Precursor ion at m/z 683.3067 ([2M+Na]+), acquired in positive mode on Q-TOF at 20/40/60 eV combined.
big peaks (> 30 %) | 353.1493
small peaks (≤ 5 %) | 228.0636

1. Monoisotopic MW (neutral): 330.1580
2. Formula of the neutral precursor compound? C18H22N2O4
3. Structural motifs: amide, methoxy, benzene ring
4. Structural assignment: COc1ccc(OC)c(-c2cc(C(=O)N(C)C(C)C3CC3)no2)c1
